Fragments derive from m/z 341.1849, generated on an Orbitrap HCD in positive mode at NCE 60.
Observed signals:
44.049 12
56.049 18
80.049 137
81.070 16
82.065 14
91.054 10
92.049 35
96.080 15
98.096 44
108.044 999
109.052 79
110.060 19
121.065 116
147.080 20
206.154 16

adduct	[M+H]+
formula	C20H24N2O3
smiles	COc1ccc(CC2CCN(C(=O)C(O)c3cccnc3)CC2)cc1
